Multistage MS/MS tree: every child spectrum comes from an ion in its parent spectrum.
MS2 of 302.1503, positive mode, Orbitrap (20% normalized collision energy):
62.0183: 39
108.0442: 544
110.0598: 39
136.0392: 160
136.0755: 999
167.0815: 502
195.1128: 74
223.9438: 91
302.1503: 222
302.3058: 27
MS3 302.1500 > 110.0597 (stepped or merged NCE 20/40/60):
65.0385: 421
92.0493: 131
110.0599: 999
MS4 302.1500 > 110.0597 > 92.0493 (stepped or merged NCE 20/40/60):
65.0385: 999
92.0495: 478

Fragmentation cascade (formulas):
C16H20N3O3+ -(C10H12N2O2)-> C6H8NO+ -(H2O)-> C6H6N+
ADDUCT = [M+H]+
FORMULA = C16H19N3O3
SMILES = c1(OC)ccc(C(=O)N(C)Cc2cccnc2OCC)cn1
NAME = N-[(2-ETHOXYPYRIDIN-3-YL)METHYL]-6-METHOXY-N-METHYLPYRIDINE-3-CARBOXAMIDE
